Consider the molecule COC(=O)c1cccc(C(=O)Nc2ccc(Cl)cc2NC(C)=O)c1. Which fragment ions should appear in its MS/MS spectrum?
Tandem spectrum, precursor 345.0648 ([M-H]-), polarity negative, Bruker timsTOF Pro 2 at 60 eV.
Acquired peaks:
tall [>30%] at m/z 131.0255, 167.0021, 226.0307, 249.0673, 285.0443.
medium [5-30%] at m/z 120.0218, 190.0534, 225.0226.
CCS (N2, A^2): 182.0
